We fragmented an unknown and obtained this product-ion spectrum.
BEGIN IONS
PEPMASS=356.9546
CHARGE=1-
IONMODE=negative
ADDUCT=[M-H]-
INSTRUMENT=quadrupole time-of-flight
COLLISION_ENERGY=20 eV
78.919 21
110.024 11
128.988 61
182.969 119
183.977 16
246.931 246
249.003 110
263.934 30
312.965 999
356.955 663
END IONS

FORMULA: C12H11BrN2O4S
SMILES: Cc1cc(NS(=O)(=O)c2c[nH]c(C(=O)O)c2)ccc1Br
